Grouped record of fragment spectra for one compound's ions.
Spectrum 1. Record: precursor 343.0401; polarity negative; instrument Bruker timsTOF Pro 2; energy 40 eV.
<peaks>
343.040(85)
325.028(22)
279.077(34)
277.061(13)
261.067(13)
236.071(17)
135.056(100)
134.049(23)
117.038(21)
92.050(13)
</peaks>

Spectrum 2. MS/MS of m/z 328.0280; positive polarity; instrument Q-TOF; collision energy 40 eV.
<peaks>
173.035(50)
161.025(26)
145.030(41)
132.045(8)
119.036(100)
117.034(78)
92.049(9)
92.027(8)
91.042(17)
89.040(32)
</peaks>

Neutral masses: 344.0474 from 343.0401 as [M-H]-, 344.0473 from 328.0280 as [M+H-NH3]+.
1. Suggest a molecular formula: C16H12N2O5S
2. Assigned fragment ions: from the [M-H]- precursor, 325.028 C16H9N2O4S-, 135.056 C7H7N2O-, 134.049 C7H6N2O-, 92.050 C6H6N-
3. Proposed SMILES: S(=O)(=O)(Nc1ccc(C(N)=O)cc1)c1ccc2oc(=O)ccc2c1
4. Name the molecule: 4-(2-oxo-2H-chromene-6-sulfonamido)benzamide
